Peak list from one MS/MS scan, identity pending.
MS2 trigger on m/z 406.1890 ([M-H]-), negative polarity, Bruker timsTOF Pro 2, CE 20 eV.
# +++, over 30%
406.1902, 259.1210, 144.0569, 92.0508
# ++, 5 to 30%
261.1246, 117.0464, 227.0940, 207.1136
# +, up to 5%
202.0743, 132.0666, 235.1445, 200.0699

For [M-H]- the neutral molecule weighs 406.1890 + 1.0073 = 407.1963.
Q: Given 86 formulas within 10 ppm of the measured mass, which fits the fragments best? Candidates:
C22H25N5O3 +1.3 ppm, 100%
C19H26FN5O4 -1.5 ppm, 100%
C20H30N3O4P -2.7 ppm, 100%
C21H30ClN3O3 -3.2 ppm, 100%
Tied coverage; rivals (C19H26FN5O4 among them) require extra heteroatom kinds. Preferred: C22H25N5O3, +1.3 ppm, RDBE 13.
My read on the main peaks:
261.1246 C14H17N2O3-, loss of C8H7N3
259.1210 C13H15N4O2-, loss of C9H9NO
227.0940 C12H11N4O-, loss of C10H13NO2
207.1136 C11H15N2O2-, loss of C11H9N3O
144.0569 C8H6N3-, loss of C14H18N2O3
The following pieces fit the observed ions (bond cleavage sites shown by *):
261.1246 *C(=O)N(CCOC)CC(=O)Nc1cccc(C)c1C
259.1210 *CN(CCOC)C(=O)c1cnn(-c2ccccc2)n1
227.0940 *CCN(C*)C(=O)c1cnn(-c2ccccc2)n1
207.1136 *C(=O)N(*)CC(=O)Nc1cccc(C)c1C
Structure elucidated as COCCN(CC(=O)Nc1cccc(C)c1C)C(=O)c1cnn(-c2ccccc2)n1; its formula is C22H25N5O3.
